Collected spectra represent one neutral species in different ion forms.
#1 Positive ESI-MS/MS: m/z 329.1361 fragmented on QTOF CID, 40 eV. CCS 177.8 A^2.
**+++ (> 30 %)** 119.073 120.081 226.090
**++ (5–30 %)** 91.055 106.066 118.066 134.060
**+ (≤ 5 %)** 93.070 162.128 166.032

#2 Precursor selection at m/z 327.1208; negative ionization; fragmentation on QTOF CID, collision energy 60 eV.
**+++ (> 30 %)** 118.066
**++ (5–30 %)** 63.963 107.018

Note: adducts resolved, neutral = 328.1288 from 329.1361 as [M+H]+, 328.1281 from 327.1208 as [M-H]-.
Formula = C15H24N2O2S2
Fragments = from the [M+H]+ precursor, 226.090 C11H16NO2S+, 120.081 C8H10N+, 119.073 C8H9N+, 118.066 C8H8N+, 91.055 C7H7+
Smiles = CCCS(=O)(=O)Nc1cc(CN2CCSCC2)ccc1C
